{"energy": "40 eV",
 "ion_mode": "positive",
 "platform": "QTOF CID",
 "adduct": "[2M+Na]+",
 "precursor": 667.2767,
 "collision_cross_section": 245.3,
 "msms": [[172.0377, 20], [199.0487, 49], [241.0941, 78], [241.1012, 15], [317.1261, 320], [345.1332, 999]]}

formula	C18H18N4O2
name	N-[1-(2-methylphenyl)ethyl]-2-(4-oxo-3,4-dihydro-1,2,3-benzotriazin-3-yl)acetamide
smiles	Cc1ccccc1C(C)NC(=O)Cn1nnc2ccccc2c1=O
